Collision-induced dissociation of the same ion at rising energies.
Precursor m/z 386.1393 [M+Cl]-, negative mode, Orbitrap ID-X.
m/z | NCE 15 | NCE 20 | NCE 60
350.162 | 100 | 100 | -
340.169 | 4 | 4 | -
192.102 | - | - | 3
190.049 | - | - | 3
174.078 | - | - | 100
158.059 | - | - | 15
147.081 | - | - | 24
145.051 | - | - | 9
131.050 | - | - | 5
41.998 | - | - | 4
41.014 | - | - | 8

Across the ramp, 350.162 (C19H20N5O2-) is the base peak at the low end and 174.078 (C8H8N5-) at the high end.
Fragments	350.162 C19H20N5O2-, 174.078 C8H8N5-, 158.059 C8H6N4-, 147.081 C10H11O-
Formula	C19H21N5O2
Smiles	O=C(NCc1nc(-c2ccccn2)n[nH]1)C(C)(O)CCc1ccccc1
